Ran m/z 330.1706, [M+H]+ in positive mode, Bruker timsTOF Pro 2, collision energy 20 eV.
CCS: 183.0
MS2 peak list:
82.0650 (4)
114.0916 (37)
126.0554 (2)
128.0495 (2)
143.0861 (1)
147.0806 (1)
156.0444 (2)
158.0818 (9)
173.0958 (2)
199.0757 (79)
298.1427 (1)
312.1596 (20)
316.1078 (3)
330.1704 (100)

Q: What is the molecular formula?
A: C19H23NO4
Q: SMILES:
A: CCc1ccc(-c2ccc(C(=O)N3CC(OC)CC3CO)o2)cc1
